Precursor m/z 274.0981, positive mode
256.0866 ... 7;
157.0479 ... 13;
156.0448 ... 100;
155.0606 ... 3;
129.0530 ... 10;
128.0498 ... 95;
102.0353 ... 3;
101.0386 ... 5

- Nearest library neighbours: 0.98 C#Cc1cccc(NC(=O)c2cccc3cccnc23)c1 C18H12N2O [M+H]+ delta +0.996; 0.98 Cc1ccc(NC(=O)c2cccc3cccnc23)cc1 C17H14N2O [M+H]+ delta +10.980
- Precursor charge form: [M+H]+
- Which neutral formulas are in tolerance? C14H12FN3O2 (-1.9 ppm), C17H11N3O (+2.2 ppm), C11H13F2N3O3 (-6.1 ppm), C10H8FN9 (+7.9 ppm), C13H17ClFNO2 (-8.6 ppm); 26 CHNOPSFCl formulas within 10 ppm
- Top-ranked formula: C17H11N3O
- Fragment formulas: 256.0866 C17H10N3+; 156.0448 C10H6NO+; 155.0606 C10H7N2+; 128.0498 C9H6N+
- Annotation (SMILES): c1(NC(=O)c2cccc3cccnc23)cccc(C#N)c1
- Instrument: Bruker timsTOF Pro 2
- Energy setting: 40 eV
- CCS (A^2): 167.9
